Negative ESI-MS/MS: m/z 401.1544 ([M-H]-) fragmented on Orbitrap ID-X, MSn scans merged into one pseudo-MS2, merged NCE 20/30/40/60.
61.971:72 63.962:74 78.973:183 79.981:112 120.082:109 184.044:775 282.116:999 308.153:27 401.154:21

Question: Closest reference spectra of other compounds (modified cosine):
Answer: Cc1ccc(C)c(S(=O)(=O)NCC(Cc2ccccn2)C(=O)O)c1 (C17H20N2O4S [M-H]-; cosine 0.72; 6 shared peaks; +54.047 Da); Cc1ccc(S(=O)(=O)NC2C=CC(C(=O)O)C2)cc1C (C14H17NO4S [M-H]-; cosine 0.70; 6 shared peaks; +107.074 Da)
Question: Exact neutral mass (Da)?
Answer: 402.1613
Question: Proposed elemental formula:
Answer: C21H26N2O4S
Question: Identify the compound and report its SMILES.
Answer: c1(NC(=O)OC2CCCC(NS(=O)(=O)c3cc(C)ccc3C)C2)ccccc1
